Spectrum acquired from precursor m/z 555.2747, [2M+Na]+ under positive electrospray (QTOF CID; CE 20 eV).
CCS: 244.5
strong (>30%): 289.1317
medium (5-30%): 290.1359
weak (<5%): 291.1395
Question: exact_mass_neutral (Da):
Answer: 266.1419
Question: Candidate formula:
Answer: C17H18N2O
